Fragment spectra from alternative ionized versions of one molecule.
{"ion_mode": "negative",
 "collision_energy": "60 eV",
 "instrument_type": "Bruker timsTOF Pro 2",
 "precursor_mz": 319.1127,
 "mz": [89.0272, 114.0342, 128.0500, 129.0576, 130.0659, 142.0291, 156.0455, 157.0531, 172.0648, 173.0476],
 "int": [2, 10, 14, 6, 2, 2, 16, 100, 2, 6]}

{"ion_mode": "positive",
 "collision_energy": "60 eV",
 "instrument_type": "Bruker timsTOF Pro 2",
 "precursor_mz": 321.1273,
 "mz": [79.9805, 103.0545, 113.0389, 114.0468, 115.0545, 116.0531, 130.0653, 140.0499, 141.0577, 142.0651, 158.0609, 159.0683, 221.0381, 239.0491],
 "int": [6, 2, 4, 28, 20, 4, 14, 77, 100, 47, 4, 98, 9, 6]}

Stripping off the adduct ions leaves 320.1200 from 319.1127 as [M-H]-; 320.1200 from 321.1273 as [M+H]+.
Formula: C16H20N2O3S
Fragments: from the [M+H]+ precursor, 221.0381 C10H9N2O2S+; 159.0683 C10H9NO+; 142.0651 C10H8N+; 140.0499 C10H6N+; 130.0653 C9H8N+
Smiles: CCC1(CNS(=O)(=O)c2ccc3[nH]c(=O)c(C)cc3c2)CC1
Name: N-[(1-ethylcyclopropyl)methyl]-3-methyl-2-oxo-1,2-dihydroquinoline-6-sulfonamide
